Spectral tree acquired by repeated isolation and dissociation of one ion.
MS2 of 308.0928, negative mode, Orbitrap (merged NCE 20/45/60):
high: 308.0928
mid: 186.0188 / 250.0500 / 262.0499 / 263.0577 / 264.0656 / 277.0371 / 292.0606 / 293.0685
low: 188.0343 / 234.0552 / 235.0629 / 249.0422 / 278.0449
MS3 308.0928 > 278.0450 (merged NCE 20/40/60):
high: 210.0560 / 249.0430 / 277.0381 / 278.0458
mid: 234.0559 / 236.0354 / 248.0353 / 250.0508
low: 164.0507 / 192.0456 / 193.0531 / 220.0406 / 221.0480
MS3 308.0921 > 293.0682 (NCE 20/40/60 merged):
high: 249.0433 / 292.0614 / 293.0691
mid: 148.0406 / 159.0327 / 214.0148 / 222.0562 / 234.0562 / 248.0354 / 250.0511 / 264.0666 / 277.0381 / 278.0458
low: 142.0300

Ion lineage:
C18H14NO4- -(C2H6)-> C16H8NO4-
C18H14NO4- -(CH3)-> C17H11NO4-
- Determine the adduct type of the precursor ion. [M-H]-
- Molecular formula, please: C18H15NO4
- Structure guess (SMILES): COc1cc(OC)c2c(=O)c(C(=O)c3ccccc3)c[nH]c2c1
